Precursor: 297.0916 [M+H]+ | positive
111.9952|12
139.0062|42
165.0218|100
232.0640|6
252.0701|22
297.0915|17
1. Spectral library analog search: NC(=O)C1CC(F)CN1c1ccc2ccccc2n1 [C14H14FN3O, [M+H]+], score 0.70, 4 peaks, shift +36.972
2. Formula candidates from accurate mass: C13H14ClFN4O (+1.0 ppm), C6H16F3N4O4P (-6.1 ppm), C10H17F5O2S (-8.8 ppm); 47 CHNOPSFCl formulas within 10 ppm
3. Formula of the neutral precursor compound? C13H14ClFN4O
4. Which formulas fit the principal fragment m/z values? 252.0701 C12H12ClFN3+, 232.0640 C12H11ClN3+, 165.0218 C8H6ClN2+
5. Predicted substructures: amide; tertiary amine; pyridine; pyrrolidine; imidazole; aryl chloride
6. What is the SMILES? NC(=O)C1CC(F)CN1Cc1cn2cc(Cl)ccc2n1
7. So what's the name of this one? (2S,4R)-1-({6-chloroimidazo[1,2-a]pyridin-2-yl}methyl)-4-fluoropyrrolidine-2-carboxamide
8. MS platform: Bruker timsTOF Pro 2
9. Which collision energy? 20/40/60 eV combined
10. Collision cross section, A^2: 164.3
